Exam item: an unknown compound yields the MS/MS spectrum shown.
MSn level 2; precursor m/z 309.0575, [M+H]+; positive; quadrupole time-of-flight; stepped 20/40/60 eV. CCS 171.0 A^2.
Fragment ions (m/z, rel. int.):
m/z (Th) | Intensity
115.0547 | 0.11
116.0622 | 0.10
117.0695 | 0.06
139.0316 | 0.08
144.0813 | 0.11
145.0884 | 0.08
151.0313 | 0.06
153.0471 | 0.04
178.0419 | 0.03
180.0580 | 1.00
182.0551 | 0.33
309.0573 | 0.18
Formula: C13H13ClN4OS
Smiles: O=C(CN1CCc2ccc(Cl)cc2C1)Nc1nncs1
